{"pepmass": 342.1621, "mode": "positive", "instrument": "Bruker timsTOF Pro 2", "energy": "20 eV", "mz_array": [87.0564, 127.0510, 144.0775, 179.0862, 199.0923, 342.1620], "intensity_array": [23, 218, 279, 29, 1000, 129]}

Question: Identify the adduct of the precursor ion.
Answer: [M+H]+
Question: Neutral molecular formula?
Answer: C19H20FN3O2
Question: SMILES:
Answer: O=C(CNC(Cc1ccccc1)c1ccccc1F)N1CCNC1=O
